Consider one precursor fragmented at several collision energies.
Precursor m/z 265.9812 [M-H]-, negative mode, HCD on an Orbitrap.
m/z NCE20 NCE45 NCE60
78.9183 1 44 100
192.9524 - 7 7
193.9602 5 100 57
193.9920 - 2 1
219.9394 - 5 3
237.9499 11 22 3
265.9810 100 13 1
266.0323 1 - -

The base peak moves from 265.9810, C11H9BrNO2-, at the lowest energy to 78.9183, Br-, at the highest.
{"formula": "C11H10BrNO2", "class": "Indoles and derivatives", "np_class": "Alkaloids / Tryptophan alkaloids", "smiles": "CCOC(=O)c1c[nH]c2cc(Br)ccc12", "name": "ethyl 6-bromo-1H-indole-3-carboxylate", "reported_from": "Iotrochota purpurea"}
